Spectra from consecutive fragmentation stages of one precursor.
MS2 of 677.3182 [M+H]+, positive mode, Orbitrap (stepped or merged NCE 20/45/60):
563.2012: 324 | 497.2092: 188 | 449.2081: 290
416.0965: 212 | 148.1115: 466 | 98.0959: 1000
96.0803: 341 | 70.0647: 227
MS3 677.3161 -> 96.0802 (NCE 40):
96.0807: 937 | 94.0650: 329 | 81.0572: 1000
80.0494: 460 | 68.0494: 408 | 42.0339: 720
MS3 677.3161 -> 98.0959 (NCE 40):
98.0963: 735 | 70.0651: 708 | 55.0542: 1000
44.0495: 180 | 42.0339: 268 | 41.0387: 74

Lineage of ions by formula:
C35H40F3N8O3+ -(C29H30F3N7O3)-> C6H10N+
C35H40F3N8O3+ -(C29H28F3N7O3)-> C6H12N+
formula	C35H39F3N8O3
class	Anilides
smiles	CCc1cccc(CC)c1NC(=O)c1nn(C)c2c1CCc1cnc(Nc3ccc(C(=O)NC4CCN(C)CC4)cc3OC(F)(F)F)nc1-2
name	NMS-P715
